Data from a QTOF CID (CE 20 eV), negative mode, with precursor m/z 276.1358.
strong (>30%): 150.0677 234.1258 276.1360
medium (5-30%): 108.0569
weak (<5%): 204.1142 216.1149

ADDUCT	[M-H]-
CANDIDATE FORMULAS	C14H19N3O3 (+1.6 ppm), C12H21F2N3S (+2.4 ppm), C12H24NO4P (-4.4 ppm), C12H16FN7 (-7.4 ppm); 11 CHNOPSFCl formulas within 10 ppm
FORMULA	C14H19N3O3
FRAGMENTS	234.1258 C12H16N3O2-; 150.0677 C7H8N3O-; 108.0569 C5H6N3-
SMILES	CC(=O)Nc1cccnc1NC(=O)C1CCCOC1C
